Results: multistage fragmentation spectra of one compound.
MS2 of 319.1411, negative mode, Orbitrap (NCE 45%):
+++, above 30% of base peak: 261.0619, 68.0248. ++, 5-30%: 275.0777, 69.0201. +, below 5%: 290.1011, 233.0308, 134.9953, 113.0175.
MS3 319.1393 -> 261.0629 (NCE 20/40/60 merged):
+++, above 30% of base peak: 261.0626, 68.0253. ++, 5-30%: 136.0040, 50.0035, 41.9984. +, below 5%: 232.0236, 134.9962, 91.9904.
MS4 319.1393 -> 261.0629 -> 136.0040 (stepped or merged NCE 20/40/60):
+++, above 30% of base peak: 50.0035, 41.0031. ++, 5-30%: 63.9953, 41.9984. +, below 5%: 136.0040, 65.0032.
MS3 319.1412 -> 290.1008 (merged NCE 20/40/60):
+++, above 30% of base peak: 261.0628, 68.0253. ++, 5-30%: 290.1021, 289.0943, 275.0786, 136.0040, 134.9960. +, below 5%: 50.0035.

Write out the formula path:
C15H19N4O4- -(C4H10)-> C11H9N4O4-
C15H19N4O4- -(C2H5)-> C13H14N4O4-
Adduct	[M-H]-
Formula	C15H20N4O4
Smiles	CCOc1cc(C(=O)Nn2cnnc2)cc(OCC)c1OCC
Name	3,4,5-triethoxy-N-(4H-1,2,4-triazol-4-yl)benzamide
